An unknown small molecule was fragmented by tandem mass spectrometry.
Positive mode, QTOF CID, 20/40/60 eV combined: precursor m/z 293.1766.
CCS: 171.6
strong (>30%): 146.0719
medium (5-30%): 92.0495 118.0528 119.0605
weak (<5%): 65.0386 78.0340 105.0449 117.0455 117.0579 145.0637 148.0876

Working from [M+H]+: M = 293.1766 - 1.0073 = 292.1693 Da.
Of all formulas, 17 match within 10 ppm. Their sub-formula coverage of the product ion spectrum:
C18H20N4 +1.8 ppm, 99%
C15H21FN4O -2.1 ppm, 99%
C17H25ClN2 -4.5 ppm, 18%
C15H24N4S -9.7 ppm, 99%
C11H25N4O3P +9.9 ppm, 82%
Rather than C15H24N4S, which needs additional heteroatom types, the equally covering C18H20N4 is selected (+1.8 ppm, RDBE 11).
Explaining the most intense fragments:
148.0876 C8H10N3+, loss of C10H11N
146.0719 C8H8N3+, loss of C10H13N
92.0495 C6H6N+, loss of C12H15N3
Substructure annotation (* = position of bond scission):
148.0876 *Cc1cnc2[nH]nc(C)c2c1
146.0719 *Cc1cnc2[nH]nc(C)c2c1
What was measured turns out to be Cc1n[nH]c2ncc(CN3CCC(C)c4ccccc43)cc12, i.e. C18H20N4.
